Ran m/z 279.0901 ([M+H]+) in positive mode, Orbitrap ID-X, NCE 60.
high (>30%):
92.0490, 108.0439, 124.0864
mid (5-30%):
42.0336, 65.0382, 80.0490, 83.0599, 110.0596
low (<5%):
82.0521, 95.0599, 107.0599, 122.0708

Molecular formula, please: C12H14N4O2S
Identify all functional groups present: aniline nitrogen, sulfonamide, benzene ring, pyrimidine
Structure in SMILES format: c1cc(N)ccc1S(=O)(=O)Nc1cc(C)nc(C)n1
Identified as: Sulfisomidine
